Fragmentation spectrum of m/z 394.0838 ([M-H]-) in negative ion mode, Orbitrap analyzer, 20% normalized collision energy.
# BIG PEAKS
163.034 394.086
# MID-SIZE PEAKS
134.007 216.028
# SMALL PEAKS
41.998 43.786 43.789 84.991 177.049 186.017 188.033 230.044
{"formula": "C18H16F3N3O2S", "smiles": "CN(CC(=O)NCc1ccc(OC(F)(F)F)cc1)c1nc2ccccc2s1"}
